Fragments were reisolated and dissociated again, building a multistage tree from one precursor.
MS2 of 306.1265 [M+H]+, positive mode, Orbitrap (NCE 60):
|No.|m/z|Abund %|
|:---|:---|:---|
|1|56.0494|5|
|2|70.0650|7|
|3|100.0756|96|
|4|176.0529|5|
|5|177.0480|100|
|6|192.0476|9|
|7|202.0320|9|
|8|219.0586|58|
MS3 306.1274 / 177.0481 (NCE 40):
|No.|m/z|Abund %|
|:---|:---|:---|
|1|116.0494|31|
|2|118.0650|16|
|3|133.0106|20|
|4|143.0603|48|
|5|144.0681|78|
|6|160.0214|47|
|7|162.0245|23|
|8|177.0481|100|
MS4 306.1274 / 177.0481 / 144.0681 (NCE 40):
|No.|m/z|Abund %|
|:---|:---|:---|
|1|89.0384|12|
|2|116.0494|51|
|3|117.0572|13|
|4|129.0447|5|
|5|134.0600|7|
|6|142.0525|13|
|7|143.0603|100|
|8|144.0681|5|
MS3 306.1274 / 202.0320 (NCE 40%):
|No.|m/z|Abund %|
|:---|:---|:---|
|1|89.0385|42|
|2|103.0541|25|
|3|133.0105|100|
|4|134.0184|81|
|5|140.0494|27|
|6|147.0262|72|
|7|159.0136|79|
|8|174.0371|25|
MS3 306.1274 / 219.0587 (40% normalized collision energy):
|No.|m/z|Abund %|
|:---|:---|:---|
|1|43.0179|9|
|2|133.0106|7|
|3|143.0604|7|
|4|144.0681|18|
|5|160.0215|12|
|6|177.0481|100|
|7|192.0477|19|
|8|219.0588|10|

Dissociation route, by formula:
C15H20N3O2S+, minus C6H11NO2 gives C9H9N2S+, minus HS gives C9H8N2+
C15H20N3O2S+, minus C4H12N2O gives C11H8NOS+
C15H20N3O2S+, minus C4H9NO gives C11H11N2OS+
Q: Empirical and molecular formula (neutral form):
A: C15H19N3O2S
Q: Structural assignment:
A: O=c1[nH]c(CN2CCOCC2)nc2sc3c(c12)CCCC3
